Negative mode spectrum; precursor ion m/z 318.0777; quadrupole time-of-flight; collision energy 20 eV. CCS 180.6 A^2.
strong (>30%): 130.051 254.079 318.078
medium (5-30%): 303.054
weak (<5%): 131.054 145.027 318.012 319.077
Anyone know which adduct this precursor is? [M-H]-. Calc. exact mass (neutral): 319.0854. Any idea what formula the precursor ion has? C14H15F3NO2S-. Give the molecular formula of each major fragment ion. 303.054 C13H12F3NO2S-, 254.079 C13H11F3NO-, 145.027 C7H4F3-. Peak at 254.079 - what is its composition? C13H11F3NO-. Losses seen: CH3 (a methyl radical) to 303.054. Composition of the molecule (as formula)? C14H16F3NO2S. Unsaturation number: 6. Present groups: amide, benzene ring, trifluoromethyl. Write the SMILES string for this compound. CS(=O)C1(CNC(=O)c2cccc(C(F)(F)F)c2)CCC1.
